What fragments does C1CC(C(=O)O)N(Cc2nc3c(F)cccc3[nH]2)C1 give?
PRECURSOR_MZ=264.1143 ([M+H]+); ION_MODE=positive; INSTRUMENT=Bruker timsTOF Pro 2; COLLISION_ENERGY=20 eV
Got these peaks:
Abundant: 128.0711 218.1090 264.1148. Less abundant: 100.0759 116.0709 149.0513.
